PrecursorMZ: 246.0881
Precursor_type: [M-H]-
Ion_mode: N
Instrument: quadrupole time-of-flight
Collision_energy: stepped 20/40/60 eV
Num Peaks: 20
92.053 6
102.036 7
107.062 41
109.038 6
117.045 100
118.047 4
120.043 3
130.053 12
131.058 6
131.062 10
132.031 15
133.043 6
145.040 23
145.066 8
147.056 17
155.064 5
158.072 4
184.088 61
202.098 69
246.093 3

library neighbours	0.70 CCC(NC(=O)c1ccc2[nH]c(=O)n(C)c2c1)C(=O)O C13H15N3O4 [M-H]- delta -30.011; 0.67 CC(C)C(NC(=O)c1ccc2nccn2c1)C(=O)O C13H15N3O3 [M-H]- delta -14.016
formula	C12H13N3O3
fragments	202.098 C11H12N3O-, 184.088 C11H10N3-, 147.056 C8H7N2O-, 145.040 C8H5N2O-, 117.045 C7H5N2-
groups	carboxylic acid, secondary amine, benzene ring, piperazine
smiles	O=C(O)c1cccc2nc(N3CCNCC3)oc12
